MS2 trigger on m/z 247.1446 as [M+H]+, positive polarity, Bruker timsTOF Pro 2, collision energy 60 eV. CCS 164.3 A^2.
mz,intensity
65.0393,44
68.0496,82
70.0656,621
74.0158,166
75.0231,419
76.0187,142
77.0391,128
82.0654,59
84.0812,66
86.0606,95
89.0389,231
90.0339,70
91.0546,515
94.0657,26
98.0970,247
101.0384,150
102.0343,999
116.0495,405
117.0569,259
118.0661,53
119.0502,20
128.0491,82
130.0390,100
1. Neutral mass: 246.1368
2. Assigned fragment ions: 102.0343 C7H4N+; 91.0546 C7H7+; 70.0656 C4H8N+
3. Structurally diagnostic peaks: 77.0391 = phenyl
4. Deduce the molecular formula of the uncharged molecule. C14H18N2O2
5. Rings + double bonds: 7
6. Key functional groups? tertiary amine; nitrile; benzene ring; morpholine
7. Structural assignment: CC1CN(CCOc2ccc(C#N)cc2)CCO1
